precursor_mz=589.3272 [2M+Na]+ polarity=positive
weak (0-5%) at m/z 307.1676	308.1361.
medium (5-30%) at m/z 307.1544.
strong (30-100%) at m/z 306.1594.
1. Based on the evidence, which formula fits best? C17H21N3O
2. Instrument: Bruker timsTOF Pro 2
3. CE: 20 eV
4. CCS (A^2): 265.4
